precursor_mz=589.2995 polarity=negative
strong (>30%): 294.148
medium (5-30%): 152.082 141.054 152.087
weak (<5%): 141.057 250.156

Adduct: [2M-H]-
Formula: C14H21N3O4
Fragments: 152.082 C7H10N3O-, 141.057 C7H9O3-
Groups: carboxylic acid, amide, pyrazole
Smiles: CC(C)n1nccc1C(=O)NC1(CC(=O)O)CCOCC1
Name: 2-{4-[1-(propan-2-yl)-1H-pyrazole-5-amido]oxan-4-yl}acetic acid
Instrument: Bruker timsTOF Pro 2
Collision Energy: 40 eV
Ccs: 239.2
